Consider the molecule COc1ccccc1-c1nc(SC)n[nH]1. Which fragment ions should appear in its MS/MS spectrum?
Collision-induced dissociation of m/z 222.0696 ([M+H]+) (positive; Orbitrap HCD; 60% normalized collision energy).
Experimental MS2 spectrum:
INTENSE [>30%]	43.0289; 89.0165; 105.0332 [C7H5O+]; 107.0488 [C7H7O+]; 119.0362; 120.0441; 145.0519; 162.0657 [C8H8N3O+]; 206.0381 [C9H8N3OS+]
MODERATE [5-30%]	44.9792 [CHS+]; 46.9948 [CH3S+]; 73.9929; 88.0087; 90.0459 [C7H6+]; 91.0413; 95.0488 [C6H7O+]; 104.0491; 117.0569; 174.0659 [C9H8N3O+]; 207.0461 [C9H9N3OS+]
